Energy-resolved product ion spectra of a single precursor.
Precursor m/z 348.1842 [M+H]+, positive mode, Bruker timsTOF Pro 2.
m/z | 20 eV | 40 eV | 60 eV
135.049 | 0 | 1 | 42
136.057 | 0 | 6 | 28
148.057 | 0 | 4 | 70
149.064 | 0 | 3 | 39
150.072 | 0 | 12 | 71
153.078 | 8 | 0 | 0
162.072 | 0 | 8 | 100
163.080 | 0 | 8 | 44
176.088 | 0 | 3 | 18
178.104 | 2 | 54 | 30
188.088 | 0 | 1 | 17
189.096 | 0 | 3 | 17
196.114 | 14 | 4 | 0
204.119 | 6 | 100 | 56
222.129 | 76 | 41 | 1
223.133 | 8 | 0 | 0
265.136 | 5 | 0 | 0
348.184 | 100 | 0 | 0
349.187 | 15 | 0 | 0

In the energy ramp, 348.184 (C17H23FN5O2+) starts as the base peak and 162.072 (C10H9FN+) ends as it.
{"formula": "C17H22FN5O2", "smiles": "CC(NC(=O)Nc1cn[nH]c1)c1cc(F)ccc1N1CCC(O)CC1"}
